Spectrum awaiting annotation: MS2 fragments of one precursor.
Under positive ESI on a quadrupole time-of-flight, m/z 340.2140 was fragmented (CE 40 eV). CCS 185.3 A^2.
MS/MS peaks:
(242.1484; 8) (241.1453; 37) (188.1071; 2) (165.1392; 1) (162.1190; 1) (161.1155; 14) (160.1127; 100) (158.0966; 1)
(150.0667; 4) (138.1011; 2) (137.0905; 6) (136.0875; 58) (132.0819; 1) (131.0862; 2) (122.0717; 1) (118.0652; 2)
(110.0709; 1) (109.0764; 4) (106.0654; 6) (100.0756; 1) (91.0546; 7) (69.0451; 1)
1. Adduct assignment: [M+H]+
2. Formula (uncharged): C19H25N5O
3. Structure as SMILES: Cc1nc2n(n1)CC(NC(C(=O)N1CCCC1)c1ccccc1)CC2
